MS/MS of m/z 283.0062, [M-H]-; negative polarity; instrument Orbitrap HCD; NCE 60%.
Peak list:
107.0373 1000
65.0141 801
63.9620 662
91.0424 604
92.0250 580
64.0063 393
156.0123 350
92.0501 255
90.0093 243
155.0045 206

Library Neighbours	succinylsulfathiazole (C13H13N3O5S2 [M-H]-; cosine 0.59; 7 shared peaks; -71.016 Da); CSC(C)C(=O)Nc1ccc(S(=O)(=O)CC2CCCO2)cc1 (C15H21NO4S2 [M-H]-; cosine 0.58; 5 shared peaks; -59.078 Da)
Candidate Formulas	C10H9ClN4O2S (0.0 ppm), C10H6ClF5N2 (-1.7 ppm), C5H12ClF2N2O5P (-2.0 ppm), C6H7F3N6S2 (+3.2 ppm); 28 CHNOPSFCl formulas within 5 ppm
Formula	C10H9ClN4O2S
Fragments	92.0250 C4H2N3-; 91.0424 C6H5N-; 63.9620 O2S-
Smiles	c1cc(S(=O)(=O)Nc2cncc(Cl)n2)ccc1N
Name	Sulfaclozine
